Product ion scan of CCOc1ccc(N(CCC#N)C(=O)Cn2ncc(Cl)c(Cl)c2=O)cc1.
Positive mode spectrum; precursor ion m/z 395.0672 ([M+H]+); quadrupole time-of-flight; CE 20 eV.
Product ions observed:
strong (>30%): 204.9571 [C6H3Cl2N2O2+]
medium (5-30%): 176.9619 [C5H3Cl2N2O+] 191.1183 [C11H15N2O+]
weak (<5%): 395.0670 [C17H17Cl2N4O3+]
CCS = 187.1
